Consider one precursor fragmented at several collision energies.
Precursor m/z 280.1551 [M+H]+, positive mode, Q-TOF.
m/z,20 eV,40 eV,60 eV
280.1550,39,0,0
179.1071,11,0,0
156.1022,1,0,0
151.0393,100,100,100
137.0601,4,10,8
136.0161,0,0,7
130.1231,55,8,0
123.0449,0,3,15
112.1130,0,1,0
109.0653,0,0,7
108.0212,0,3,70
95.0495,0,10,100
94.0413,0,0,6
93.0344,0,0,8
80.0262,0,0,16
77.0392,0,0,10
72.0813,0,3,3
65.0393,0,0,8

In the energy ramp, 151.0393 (C8H7O3+) starts as the base peak and 95.0495 (C6H7O+) ends as it.
Based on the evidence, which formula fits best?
C15H21NO4
Structure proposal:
COc1ccc(C(=O)N2CC(C)(C)OCC2C)c(O)c1
